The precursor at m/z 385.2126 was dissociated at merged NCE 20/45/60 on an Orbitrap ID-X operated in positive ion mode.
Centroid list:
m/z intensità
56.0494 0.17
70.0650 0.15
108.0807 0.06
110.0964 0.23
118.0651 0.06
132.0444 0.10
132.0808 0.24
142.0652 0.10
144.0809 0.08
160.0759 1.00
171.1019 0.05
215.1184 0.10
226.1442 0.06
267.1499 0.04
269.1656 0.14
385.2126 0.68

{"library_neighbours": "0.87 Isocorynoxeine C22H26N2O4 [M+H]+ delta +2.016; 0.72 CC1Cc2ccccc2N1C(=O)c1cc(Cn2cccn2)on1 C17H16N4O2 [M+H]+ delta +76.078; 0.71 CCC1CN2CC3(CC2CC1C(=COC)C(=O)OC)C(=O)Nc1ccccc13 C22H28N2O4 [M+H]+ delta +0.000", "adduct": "[M+H]+", "formula": "C22H28N2O4", "fragments": "160.0759 C10H10NO+; 132.0808 C9H10N+; 110.0964 C7H12N+", "groups": "ester, lactam, methoxy, tertiary amine, benzene ring, piperidine, pyrrolidine", "smiles": "CCC1CN2CCC3(C(=O)Nc4ccccc43)C2CC1C(=COC)C(=O)OC"}
